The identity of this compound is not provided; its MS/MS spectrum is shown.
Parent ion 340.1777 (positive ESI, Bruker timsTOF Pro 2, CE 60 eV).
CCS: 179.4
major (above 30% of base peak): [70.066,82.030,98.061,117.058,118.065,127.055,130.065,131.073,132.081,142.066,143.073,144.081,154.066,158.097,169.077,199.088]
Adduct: [M+H]+
Fragments: 154.066 C11H8N+; 144.081 C10H10N+; 143.073 C10H9N+; 131.073 C9H9N+; 130.065 C9H8N+; 118.065 C8H8N+; 117.058 C8H7N+; 82.030 C4H4NO+
Formula: C18H21N5O2
Rdbe: 11
Groups: amide, lactam, benzene ring
Smiles: Cn1nncc1C(=O)N1CC(CCN2CCCC2=O)c2ccccc21
